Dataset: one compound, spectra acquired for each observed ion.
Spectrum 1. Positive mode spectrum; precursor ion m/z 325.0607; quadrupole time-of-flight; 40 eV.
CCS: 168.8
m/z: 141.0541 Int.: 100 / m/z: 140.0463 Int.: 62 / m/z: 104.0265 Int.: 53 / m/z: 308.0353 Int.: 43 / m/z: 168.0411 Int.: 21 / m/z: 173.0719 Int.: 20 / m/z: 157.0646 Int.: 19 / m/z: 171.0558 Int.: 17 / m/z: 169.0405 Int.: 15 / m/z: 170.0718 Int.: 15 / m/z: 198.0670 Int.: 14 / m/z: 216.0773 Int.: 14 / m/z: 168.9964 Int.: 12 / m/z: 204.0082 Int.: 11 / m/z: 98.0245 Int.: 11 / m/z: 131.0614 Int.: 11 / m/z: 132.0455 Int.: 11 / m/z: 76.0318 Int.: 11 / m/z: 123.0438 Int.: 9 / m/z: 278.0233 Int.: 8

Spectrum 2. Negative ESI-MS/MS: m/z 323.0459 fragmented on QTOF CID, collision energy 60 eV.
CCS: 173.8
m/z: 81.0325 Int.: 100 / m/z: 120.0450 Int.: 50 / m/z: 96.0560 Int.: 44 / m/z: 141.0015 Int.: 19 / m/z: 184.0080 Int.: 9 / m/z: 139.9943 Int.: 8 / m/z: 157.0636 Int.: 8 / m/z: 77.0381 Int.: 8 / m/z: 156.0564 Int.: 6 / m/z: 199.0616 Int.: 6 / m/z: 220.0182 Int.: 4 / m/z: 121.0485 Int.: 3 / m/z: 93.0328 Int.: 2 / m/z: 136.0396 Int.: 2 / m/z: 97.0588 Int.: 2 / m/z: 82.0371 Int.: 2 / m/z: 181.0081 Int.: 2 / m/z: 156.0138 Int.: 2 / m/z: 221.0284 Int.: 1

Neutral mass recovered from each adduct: 324.0534 from 325.0607 as [M+H]+; 324.0532 from 323.0459 as [M-H]-.
Question: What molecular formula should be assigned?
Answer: C12H12N4O5S
Question: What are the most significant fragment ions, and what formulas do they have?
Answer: from the [M-H]- precursor, 184.0080 C7H6NO3S-, 141.0015 C6H5O2S-, 139.9943 C4H2N3OS-, 120.0450 C7H6NO-, 96.0560 C4H6N3-
Question: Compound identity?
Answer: 3-(3-carbamoylbenzenesulfonamido)-1-methyl-1H-pyrazole-5-carboxylic acid
Question: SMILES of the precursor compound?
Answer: Cn1nc(NS(=O)(=O)c2cccc(C(N)=O)c2)cc1C(=O)O
